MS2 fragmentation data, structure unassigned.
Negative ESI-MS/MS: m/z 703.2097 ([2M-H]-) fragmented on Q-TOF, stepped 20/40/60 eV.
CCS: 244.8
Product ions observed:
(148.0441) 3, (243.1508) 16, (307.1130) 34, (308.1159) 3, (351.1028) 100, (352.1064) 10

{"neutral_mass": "352.1093", "precursor_ion": "C32H39N4O10S2-", "formula": "C16H20N2O5S", "rdbe": "8", "groups": "carboxylic acid, amide, sulfonamide, benzene ring, piperidine", "smiles": "O=C(O)C1CCCN(S(=O)(=O)C2CN(C(=O)c3ccccc3)C2)C1"}
